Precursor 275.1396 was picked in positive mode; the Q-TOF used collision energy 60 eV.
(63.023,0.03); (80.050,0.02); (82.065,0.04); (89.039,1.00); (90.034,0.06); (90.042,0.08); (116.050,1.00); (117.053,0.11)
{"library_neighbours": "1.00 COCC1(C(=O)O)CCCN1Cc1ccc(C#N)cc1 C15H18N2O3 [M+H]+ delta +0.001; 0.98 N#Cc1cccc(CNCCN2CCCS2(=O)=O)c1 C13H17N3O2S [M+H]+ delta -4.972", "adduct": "[M+H]+", "neutral_mass": "274.1317", "formula": "C15H18N2O3", "name": "1-[(3-cyanophenyl)methyl]-2-(methoxymethyl)pyrrolidine-2-carboxylic acid", "smiles": "COCC1(C(=O)O)CCCN1Cc1cccc(C#N)c1"}
